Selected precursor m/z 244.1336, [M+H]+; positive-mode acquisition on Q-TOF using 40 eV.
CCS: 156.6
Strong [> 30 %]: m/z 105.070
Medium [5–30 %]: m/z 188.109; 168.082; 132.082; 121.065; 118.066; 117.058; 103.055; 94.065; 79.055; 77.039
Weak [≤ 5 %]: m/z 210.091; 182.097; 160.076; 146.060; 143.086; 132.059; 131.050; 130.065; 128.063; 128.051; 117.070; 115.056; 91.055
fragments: 105.070 C8H9+, 103.055 C8H7+, 94.065 C6H8N+, 79.055 C6H7+, 77.039 C6H5+
formula: C15H17NO2
smiles: O=C(C1Cc2ccccc21)N1CC(O)C2(CC2)C1
